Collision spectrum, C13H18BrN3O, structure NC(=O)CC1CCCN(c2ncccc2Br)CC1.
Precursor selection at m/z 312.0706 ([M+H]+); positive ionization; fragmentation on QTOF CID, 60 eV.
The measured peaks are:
77.0396	26
79.0549	30
81.0710	17
105.0454	20
155.9451	100
172.9713	42
184.9714	86
196.9718	16
